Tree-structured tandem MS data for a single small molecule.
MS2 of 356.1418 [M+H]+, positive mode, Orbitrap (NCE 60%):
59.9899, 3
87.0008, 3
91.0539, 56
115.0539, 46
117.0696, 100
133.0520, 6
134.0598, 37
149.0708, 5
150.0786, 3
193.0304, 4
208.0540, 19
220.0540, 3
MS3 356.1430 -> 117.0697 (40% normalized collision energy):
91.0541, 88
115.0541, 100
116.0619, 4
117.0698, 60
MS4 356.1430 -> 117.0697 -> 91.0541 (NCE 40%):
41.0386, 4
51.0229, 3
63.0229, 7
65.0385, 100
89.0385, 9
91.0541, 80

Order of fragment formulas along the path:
C19H22N3O2S+ -(C10H13N3O2S)-> C9H9+ -(C2H2)-> C7H7+
Question: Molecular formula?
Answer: C19H21N3O2S
Question: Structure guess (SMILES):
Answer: COc1ccc(-c2nc(SCC(Cc3ccccc3)OC)n[nH]2)cc1
